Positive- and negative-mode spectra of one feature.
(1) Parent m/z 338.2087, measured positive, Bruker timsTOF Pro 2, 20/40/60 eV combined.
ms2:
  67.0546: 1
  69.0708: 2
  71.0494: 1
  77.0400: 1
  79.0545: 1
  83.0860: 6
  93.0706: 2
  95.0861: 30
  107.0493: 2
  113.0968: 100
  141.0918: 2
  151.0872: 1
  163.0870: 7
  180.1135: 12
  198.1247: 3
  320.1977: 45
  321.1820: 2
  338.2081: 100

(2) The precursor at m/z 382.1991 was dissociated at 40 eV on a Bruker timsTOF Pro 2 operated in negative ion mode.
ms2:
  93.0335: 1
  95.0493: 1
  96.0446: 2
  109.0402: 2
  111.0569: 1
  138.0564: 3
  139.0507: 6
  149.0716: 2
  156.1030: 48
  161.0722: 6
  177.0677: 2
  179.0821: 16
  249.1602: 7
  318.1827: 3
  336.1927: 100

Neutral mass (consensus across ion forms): 337.2014 from 338.2087 as [M+H]+; 337.2009 from 382.1991 as [M+HCOO]-
Formula	C17H27N3O4
Fragments	from the [M+HCOO]- precursor, 336.1927 C17H26N3O4-; 249.1602 C14H21N2O2-; 179.0821 C9H11N2O2-; 156.1030 C8H14NO2-; 139.0507 C6H7N2O2-
Smiles	CCC1(C(=O)NCC2CC(c3nc(C)no3)CC2O)CCOCC1
